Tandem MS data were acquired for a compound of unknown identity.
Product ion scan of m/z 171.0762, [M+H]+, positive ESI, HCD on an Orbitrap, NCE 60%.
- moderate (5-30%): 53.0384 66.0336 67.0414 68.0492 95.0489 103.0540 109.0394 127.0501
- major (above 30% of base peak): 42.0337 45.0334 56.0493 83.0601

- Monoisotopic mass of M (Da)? 170.0691
- Which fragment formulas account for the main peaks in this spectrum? 127.0501 C5H7N2O2+; 109.0394 C5H5N2O+; 83.0601 C4H7N2+; 66.0336 C4H4N+; 45.0334 C2H5O+
- Molecular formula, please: C7H10N2O3
- SMILES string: Cc1nn(CCO)cc1C(=O)O
